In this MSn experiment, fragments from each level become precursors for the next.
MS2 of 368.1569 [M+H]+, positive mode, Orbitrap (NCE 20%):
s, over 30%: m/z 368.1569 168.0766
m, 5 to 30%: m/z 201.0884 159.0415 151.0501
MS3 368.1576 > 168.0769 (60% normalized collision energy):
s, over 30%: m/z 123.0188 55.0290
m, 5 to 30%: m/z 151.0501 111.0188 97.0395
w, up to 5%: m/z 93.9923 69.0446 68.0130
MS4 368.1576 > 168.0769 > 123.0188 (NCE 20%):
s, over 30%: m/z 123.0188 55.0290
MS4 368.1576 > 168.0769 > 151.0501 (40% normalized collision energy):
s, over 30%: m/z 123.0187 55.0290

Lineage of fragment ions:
C18H21F3N3O2+ -(C11H11F3)-> C7H10N3O2+ -(C2H7N)-> C5H3N2O2+
C18H21F3N3O2+ -(C11H11F3)-> C7H10N3O2+ -(H3N)-> C7H7N2O2+
{"formula": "C18H20F3N3O2", "smiles": "CC(C)C(NC(=O)c1cnn2c1OCCC2)c1cccc(C(F)(F)F)c1"}
